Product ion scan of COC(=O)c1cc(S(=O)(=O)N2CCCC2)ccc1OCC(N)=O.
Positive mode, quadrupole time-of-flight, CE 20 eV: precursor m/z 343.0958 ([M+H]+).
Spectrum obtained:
Mz:214.017; ab:3; label:C8H8NO4S+ / Mz:254.047; ab:34; label:C11H12NO4S+ / Mz:283.076; ab:100; label:C12H15N2O4S+ / Mz:285.074; ab:6 / Mz:311.070; ab:85; label:C13H15N2O5S+ / Mz:313.068; ab:5
CCS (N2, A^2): 181.5
